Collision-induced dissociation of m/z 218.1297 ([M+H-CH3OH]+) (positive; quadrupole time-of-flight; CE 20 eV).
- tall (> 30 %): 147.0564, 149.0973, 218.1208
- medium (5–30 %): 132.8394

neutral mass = 249.1477
formula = C13H19N3O2
precursor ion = C12H16N3O+
rdbe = 6
smiles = CCC(COC)NC(=O)c1cnc(C2CC2)nc1
